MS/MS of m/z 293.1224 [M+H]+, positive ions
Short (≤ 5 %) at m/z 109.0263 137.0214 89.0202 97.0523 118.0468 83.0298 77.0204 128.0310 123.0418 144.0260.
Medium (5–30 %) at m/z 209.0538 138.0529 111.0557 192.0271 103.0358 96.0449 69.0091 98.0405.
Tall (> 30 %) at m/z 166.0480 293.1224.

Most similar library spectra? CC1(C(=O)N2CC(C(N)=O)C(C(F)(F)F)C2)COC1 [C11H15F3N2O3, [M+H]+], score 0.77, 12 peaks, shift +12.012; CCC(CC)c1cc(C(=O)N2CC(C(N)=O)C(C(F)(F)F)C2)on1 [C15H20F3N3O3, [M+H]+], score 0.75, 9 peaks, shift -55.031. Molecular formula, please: C11H15F3N4O2. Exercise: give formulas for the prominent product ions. 166.0480 C6H7F3NO+, 138.0529 C5H7F3N+, 111.0557 C5H7N2O+. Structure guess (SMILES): CC(C)c1noc(N2CC(C(N)=O)C(C(F)(F)F)C2)n1. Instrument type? Bruker timsTOF Pro 2. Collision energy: 20/40/60 eV combined. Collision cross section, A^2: 160.6.
